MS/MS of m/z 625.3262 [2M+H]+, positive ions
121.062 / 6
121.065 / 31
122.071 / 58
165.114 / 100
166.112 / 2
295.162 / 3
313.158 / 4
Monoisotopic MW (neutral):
312.1586
Elemental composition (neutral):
C17H20N4O2
Determine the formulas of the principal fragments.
165.114 C8H13N4+, 122.071 C6H8N3+, 121.065 C8H9O+
Proposed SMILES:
c1cc(CC(=O)N2CCN(c3ncccn3)CC2)cc(OC)c1
Which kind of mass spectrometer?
Bruker timsTOF Pro 2
Which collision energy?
60 eV
Collision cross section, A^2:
246.8
